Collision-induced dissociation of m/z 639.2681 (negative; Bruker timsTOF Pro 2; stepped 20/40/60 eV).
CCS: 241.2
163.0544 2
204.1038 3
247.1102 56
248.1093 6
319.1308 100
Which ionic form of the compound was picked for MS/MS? [2M-H]-. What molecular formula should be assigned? C16H20N2O5. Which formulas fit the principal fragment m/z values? 319.1308 C16H19N2O5-, 247.1102 C13H15N2O3-. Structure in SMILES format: NC(=O)c1cccc(C(=O)N(CCC(=O)O)CC2CCCO2)c1.
